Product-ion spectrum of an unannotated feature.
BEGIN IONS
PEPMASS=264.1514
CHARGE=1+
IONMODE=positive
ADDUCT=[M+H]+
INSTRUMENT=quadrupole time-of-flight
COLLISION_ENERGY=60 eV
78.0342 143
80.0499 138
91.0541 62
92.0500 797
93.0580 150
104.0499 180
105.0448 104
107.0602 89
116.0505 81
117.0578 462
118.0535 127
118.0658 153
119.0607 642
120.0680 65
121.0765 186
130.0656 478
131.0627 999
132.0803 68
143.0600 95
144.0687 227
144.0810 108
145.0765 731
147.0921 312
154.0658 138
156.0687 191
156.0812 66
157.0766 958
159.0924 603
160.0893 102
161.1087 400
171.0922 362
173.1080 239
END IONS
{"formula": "C14H18FN3O", "smiles": "O=C(CCF)N1Cc2ncccc2N2CCCC2C1"}
